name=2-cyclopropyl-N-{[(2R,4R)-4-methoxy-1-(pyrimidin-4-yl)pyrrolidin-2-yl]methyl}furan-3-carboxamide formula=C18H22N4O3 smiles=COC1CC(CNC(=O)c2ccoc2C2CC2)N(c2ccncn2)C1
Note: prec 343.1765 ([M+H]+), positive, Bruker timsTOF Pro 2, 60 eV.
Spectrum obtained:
77.0390|100  107.0499|81  79.0546|74  120.0566|39  137.0590|17  160.0878|14  135.0450|13  80.0374|10  124.0567|8  136.0509|7  82.0653|7  110.0483|7  133.0764|6  96.0562|6  109.0458|5  152.0821|5
